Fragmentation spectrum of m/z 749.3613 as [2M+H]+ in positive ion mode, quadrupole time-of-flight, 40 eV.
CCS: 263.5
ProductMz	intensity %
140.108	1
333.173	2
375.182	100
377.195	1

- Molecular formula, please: C19H23FN4O3
- Compound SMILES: CC(=O)N1CCC(CNC(=O)c2nn(-c3ccc(F)cc3C)cc2O)CC1
